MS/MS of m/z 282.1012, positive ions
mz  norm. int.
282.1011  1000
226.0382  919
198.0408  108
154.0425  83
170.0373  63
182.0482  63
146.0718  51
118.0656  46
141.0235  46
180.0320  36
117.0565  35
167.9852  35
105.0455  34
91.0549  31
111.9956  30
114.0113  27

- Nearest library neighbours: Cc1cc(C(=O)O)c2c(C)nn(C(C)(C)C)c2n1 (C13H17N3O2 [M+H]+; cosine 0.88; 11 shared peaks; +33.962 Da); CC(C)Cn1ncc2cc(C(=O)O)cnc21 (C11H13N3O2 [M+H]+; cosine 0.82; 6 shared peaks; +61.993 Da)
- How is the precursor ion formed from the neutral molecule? [M+H]+
- Candidate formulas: C10H17ClFN3O3 (-1.2 ppm), C11H15N5O2S (-2.6 ppm), C13H16ClN3O2 (+2.9 ppm), C12H21Cl2NO2 (-3.6 ppm), C19H11N3 (-4.9 ppm); 25 CHNOPSFCl formulas within 10 ppm
- Which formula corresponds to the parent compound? C13H16ClN3O2
- Product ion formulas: 226.0382 C9H9ClN3O2+, 182.0482 C8H9ClN3+, 180.0320 C8H7ClN3+, 146.0718 C8H8N3+
- Rings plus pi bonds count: 7
- Enter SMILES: C(CCC)n1nc(C)c2c(C(=O)O)c(Cl)c(C)nc21
- Instrument: Bruker timsTOF Pro 2
- Which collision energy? stepped 20/40/60 eV
- CCS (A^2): 164.5
